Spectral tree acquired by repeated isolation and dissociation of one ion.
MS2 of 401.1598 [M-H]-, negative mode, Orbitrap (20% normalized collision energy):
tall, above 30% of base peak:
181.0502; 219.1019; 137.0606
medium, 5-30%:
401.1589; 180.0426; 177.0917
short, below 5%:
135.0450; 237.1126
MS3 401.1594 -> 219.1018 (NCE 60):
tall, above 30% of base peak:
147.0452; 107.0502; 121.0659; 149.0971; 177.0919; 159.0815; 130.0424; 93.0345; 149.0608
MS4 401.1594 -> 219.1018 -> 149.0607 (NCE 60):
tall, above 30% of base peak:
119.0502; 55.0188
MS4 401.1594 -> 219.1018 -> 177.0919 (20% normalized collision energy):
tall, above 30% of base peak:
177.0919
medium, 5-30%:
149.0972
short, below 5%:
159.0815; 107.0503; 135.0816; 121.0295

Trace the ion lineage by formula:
C22H25O7- -(C9H10O4)-> C13H15O3- -(C4H6O)-> C9H9O2-
C22H25O7- -(C9H10O4)-> C13H15O3- -(C2H2O)-> C11H13O2-
Formula: C22H26O7
Smiles: CCCC1=CC2=C(CO1)C(=O)C(C)(O)C(OC(=O)c1c(C)cc(OC)cc1O)C2
